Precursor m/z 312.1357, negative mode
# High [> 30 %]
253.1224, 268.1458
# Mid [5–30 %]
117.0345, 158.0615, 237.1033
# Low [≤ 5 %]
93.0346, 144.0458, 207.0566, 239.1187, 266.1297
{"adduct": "[M-H]-", "neutral_mass": "313.1426", "formula": "C17H19N3O3", "smiles": "CCn1cc(CN(C)Cc2c(C(=O)O)oc3ccccc23)cn1", "instrument": "Bruker timsTOF Pro 2", "collision_energy": "stepped 20/40/60 eV", "ccs": "175.5"}
